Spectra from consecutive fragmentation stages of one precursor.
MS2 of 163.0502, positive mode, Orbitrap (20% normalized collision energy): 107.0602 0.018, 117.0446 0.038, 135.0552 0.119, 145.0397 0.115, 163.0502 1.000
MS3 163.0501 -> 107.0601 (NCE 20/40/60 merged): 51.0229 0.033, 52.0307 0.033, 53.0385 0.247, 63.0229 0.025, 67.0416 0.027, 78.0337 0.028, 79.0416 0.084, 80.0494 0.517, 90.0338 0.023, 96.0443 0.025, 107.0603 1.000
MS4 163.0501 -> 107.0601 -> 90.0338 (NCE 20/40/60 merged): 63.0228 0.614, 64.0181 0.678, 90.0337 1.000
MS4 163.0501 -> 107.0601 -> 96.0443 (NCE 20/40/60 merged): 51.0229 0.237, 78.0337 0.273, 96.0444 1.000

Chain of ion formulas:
C8H7N2O2+ -(C2O2)-> C6H7N2+ -(H3N)-> C6H4N+
Which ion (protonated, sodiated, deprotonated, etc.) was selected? [M+H]+
Formula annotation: C8H6N2O2
Can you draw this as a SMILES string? O=C(O)c1cc2cccn2cn1
